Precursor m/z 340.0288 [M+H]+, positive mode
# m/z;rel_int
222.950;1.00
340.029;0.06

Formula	C13H14BrN3O3
Precursor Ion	C13H15BrN3O3+
Groups	amide; pyridine; pyrazole; aryl bromide
Smiles	O=C(NCC1COCCO1)c1cnn2cccc(Br)c12
Instrument	Orbitrap ID-X
Collision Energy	15% (normalized)
